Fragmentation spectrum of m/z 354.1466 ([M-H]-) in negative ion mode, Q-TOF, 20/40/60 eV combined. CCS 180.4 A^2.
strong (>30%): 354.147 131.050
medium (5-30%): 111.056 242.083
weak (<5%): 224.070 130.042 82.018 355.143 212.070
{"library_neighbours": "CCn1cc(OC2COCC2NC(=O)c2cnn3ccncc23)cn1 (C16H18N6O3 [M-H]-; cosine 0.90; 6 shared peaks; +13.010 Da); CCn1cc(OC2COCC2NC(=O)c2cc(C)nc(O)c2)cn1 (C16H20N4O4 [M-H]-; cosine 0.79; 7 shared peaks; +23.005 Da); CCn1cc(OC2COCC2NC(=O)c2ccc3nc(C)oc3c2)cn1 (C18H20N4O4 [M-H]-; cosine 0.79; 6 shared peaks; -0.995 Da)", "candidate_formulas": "C19H27ClFNS (+0.6 ppm), C19H21N3O4 (+1.9 ppm), C13H30N3O2PS2 (+6.1 ppm), C12H26N3O7P (+8.6 ppm), C17H20F3N3O2 (+8.8 ppm); 59 CHNOPSFCl formulas within 10 ppm", "formula": "C19H21N3O4", "groups": "amide; benzene ring; furan; pyrazole", "smiles": "CCn1cc(OC2COCC2NC(=O)c2c(C)oc3ccccc23)cn1"}
